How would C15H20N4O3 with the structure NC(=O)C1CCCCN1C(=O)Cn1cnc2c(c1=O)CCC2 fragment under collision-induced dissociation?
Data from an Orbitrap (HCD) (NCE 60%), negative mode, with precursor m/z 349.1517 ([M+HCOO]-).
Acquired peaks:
mz | RA | annotation
41.9981 | 42 | CNO-
44.9977 | 999 | 
93.0452 | 20 | C5H5N2-
135.0558 | 64 | C7H7N2O-
149.0713 | 60 | C8H9N2O-
153.0662 | 73 | C7H9N2O2-
